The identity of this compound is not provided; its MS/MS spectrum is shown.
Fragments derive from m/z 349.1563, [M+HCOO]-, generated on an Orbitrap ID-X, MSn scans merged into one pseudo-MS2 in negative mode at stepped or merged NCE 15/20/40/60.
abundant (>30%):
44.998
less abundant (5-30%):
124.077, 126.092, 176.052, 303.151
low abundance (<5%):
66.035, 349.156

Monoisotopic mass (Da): 304.1587. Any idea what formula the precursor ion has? C18H22FN2O4-. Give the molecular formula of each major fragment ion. 303.151 C17H20FN2O2-; 176.052 C10H7FNO-; 124.077 C7H10NO-. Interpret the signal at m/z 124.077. C7H10NO-. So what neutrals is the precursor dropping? CH2O2 (formic acid from the adduct) to 303.151. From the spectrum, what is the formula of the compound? C17H21FN2O2. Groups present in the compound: alcohol, urea, benzene ring, pyrrolidine, aryl fluoride. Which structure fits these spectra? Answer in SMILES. O=C(NC1CC1c1cccc(F)c1)N1C2CCC1C(CO)C2. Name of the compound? N-[2-(3-fluorophenyl)cyclopropyl]-2-(hydroxymethyl)-7-azabicyclo[2.2.1]heptane-7-carboxamide.
